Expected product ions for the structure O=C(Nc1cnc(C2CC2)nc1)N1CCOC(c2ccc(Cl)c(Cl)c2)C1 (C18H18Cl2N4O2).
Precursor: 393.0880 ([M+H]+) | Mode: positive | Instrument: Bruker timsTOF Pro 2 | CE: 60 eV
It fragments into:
+++ (above 30% of base peak): [134.035	162.066]
++ (5-30%): [79.030	106.040	107.025	107.061]
+ (below 5%): [122.035	152.046]
CCS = 189.9
